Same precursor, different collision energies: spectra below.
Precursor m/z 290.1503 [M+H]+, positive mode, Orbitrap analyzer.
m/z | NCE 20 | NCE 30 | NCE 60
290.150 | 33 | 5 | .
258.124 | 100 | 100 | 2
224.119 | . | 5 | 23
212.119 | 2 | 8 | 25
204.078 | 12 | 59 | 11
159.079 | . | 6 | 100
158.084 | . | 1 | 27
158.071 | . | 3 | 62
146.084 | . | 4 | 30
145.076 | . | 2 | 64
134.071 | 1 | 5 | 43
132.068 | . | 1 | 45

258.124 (C14H16N3O2+) rules the low-energy spectrum, and 159.079 (C9H9N3+) rules the high-energy one.
What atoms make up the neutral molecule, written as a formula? C15H19N3O3
Write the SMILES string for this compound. COC1C2CC3CN(c4ncc(C)cc4[N+](=O)[O-])C1C3C2
